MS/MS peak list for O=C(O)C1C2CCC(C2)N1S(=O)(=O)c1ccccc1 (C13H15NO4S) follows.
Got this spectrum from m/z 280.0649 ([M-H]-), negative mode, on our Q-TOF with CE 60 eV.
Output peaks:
# Intense
63.963,77.040,93.035,141.002
# Moderate
78.973,92.050,156.013
# Faint
79.981,92.053,116.053
CCS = 161.5
